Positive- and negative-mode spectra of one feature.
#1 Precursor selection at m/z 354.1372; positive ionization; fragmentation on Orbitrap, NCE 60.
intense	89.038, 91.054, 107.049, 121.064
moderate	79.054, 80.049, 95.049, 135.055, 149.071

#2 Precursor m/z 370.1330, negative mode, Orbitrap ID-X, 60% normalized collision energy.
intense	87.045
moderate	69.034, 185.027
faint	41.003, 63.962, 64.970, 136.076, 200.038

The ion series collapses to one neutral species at 371.1405 from 354.1372 as [M+H-H2O]+, 371.1403 from 370.1330 as [M-H]-.
{"formula": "C17H25NO6S", "fragments": "from the [M-H]- precursor, 185.027 C8H9O3S-, 87.045 C4H7O2-, 69.034 C4H5O-", "smiles": "COCc1cccc(S(=O)(=O)N2CCC(O)(C(C)(C)C(=O)O)CC2)c1", "name": "2-{4-hydroxy-1-[3-(methoxymethyl)benzenesulfonyl]piperidin-4-yl}-2-methylpropanoic acid"}
